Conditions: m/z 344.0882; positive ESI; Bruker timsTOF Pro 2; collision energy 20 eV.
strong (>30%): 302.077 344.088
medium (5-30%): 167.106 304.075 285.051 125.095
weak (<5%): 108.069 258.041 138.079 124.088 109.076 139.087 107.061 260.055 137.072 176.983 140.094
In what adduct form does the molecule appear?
[M+H]+
What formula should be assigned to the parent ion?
C14H16F2N3O3S+
Product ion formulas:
304.075 C14H14N3O3S+; 302.077 C12H14F2N3O2S+; 258.041 C11H10F2NO2S+; 108.069 C6H8N2+
What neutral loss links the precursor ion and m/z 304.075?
F2H2
Which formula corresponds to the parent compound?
C14H15F2N3O3S
functional_groups:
sulfonamide; benzene ring; piperidine; aryl fluoride
Connectivity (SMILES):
C1(c2noc(C)n2)CCN(S(=O)(=O)c2ccc(F)c(F)c2)CC1
